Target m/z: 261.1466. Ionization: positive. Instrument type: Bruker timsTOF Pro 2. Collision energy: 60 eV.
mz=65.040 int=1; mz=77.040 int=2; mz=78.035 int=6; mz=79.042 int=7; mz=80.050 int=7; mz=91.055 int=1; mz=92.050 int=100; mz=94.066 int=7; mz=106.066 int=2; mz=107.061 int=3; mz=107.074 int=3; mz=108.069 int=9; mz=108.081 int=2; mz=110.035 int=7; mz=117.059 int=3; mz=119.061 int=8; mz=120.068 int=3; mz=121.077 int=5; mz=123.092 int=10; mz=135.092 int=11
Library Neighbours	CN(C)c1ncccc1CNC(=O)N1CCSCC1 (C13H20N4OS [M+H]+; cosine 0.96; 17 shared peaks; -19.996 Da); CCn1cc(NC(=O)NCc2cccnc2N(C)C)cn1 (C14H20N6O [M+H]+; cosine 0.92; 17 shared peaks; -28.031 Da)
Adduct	[M+H]+
Formula	C12H16N6O
Fragments	135.092 C8H11N2+; 123.092 C7H11N2+; 92.050 C6H6N+
Smiles	CN(C)c1ncccc1CNC(=O)Nc1cn[nH]c1
